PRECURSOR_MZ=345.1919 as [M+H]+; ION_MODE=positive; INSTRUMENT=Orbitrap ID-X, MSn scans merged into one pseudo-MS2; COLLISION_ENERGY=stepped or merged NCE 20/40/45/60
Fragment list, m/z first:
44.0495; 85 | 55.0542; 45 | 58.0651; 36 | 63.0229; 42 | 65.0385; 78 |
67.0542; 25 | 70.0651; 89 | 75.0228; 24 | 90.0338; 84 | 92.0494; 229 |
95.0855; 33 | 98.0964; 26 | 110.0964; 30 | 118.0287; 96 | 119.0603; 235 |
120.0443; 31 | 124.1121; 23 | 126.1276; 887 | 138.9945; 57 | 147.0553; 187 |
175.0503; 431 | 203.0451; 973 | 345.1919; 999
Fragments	203.0451 C10H7N2O3+, 175.0503 C9H7N2O2+, 147.0553 C8H7N2O+, 126.1276 C8H16N+, 119.0603 C7H7N2+, 118.0287 C7H4NO+, 92.0494 C6H6N+, 70.0651 C4H8N+
Formula	C18H24N4O3
Rdbe	9
Groups	amide; lactam; tertiary amine; benzene ring; piperidine
Smiles	CN1CCC(CCNC(=O)c2ccc3c(c2)NC(=O)CNC3=O)CC1
